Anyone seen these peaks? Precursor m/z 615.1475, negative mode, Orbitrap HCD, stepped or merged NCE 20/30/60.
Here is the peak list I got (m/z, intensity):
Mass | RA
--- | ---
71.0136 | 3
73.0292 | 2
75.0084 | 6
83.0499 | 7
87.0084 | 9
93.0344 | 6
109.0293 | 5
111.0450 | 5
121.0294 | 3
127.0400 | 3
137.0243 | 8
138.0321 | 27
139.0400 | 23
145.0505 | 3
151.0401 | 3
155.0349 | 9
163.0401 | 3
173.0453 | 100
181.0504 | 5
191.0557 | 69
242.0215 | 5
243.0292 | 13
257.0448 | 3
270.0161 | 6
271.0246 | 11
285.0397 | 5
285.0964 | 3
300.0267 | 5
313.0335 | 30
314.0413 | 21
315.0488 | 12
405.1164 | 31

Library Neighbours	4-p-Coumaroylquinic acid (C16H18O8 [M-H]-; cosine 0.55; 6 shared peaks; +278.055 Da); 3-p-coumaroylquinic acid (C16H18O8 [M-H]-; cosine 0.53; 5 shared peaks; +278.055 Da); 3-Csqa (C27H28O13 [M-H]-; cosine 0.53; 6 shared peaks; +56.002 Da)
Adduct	[M+Cl]-
Formula	C27H32O14
Class	Carbohydrates and carbohydrate conjugates
Smiles	O=C(OCC1OC(Oc2ccc(O)cc2COC(=O)C2(O)C(O)CCC(O)C2O)C(O)C(O)C1O)c1ccccc1
